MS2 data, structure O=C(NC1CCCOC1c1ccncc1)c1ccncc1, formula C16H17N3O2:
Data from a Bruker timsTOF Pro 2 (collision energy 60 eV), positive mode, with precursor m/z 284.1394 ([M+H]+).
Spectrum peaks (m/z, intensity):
79.042 4 C5H5N+
80.050 8 C5H6N+
106.066 38 C7H8N+
134.061 100 C8H8NO+
